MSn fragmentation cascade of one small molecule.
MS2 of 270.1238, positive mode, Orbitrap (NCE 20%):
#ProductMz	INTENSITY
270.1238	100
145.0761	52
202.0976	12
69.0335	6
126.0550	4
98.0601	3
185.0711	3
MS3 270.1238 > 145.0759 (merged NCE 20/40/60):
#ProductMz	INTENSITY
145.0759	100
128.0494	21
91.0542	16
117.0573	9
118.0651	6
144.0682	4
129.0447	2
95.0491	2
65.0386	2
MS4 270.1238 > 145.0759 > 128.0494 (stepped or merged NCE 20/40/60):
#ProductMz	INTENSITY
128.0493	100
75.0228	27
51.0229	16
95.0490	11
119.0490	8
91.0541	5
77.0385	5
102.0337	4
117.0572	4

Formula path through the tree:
C15H16N3O2+ -(C6H7NO2)-> C9H9N2+ -(H3N)-> C9H6N+
1. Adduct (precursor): [M+H]+
2. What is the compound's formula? C15H15N3O2
3. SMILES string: C(=O)(NCC(=O)Nc1cccc2ncccc12)C1CC1
